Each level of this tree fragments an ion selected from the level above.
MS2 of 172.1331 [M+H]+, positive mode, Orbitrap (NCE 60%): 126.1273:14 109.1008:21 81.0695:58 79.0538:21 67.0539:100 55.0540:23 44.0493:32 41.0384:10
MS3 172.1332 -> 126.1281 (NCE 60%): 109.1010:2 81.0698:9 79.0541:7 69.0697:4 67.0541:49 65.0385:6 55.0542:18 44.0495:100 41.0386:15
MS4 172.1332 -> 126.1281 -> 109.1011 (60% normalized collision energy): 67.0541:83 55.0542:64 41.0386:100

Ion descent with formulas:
C9H18NO2+ -(CH2O2)-> C8H16N+ -(H3N)-> C8H13+
Q: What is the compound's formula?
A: C9H17NO2
Q: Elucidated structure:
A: C1(C(C)(N)C(=O)O)CCCCC1
